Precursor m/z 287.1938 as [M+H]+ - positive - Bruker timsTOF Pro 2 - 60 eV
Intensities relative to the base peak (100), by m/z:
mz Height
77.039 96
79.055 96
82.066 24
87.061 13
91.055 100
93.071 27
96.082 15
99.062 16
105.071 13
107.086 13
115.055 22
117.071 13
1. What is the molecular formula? C15H24F2N2O
2. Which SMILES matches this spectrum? NC1CCC2(CC1)CC2C(=O)N1CCCC(F)(F)CC1
